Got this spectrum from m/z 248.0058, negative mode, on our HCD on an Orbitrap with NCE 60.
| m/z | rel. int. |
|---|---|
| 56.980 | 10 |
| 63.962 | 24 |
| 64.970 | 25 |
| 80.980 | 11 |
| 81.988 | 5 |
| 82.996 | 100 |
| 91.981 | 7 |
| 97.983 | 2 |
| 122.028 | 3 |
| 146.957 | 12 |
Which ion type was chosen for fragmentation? [M-H]-. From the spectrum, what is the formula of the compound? C8H11NO4S2. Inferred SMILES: CCN(C)S(=O)(=O)c1csc(C(=O)O)c1.
